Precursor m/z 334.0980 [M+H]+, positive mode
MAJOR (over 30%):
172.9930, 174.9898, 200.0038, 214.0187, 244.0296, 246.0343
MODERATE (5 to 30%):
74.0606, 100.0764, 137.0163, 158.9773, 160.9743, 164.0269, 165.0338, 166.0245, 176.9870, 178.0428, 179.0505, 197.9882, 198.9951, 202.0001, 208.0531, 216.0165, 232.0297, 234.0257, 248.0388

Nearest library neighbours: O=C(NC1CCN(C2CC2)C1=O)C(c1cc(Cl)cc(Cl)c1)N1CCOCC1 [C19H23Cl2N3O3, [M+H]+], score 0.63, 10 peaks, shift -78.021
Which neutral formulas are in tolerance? C14H12F5N3O (+2.0 ppm), C15H21Cl2NO3 (+2.6 ppm), C9H22Cl2N5O2P (+5.7 ppm), C8H15ClF3N7O2 (-6.2 ppm), C8H18Cl2FN7O2 (+7.3 ppm); 72 CHNOPSFCl formulas within 10 ppm
Suggest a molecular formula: C15H21Cl2NO3
Top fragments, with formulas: 244.0296 C11H12Cl2NO+; 214.0187 C10H10Cl2N+; 200.0038 C9H8Cl2N+; 172.9930 C8H7Cl2+; 164.0269 C9H7ClN+; 158.9773 C7H5Cl2+; 137.0163 C8H6Cl+; 74.0606 C3H8NO+
Predicted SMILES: O(CC)CC(O)CN1CCOC(c2ccc(Cl)c(Cl)c2)C1
Exam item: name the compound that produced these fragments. 1-[2-(3,4-dichlorophenyl)morpholin-4-yl]-3-ethoxypropan-2-ol
Instrument: Bruker timsTOF Pro 2
Energy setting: 40 eV
Collision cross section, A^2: 179.3
